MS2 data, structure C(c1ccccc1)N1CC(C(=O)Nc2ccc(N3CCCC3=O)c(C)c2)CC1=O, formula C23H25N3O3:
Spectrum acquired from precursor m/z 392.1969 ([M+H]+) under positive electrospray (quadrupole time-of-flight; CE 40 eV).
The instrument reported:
91.0546	100	C7H7+
106.0653	3	C7H8N+
120.0812	4	C8H10N+
191.1183	20	C11H15N2O+
245.1290	7	C14H17N2O2+
273.1229	6	C15H17N2O3+
281.1650	3	C18H21N2O+
285.1235	3	C16H17N2O3+
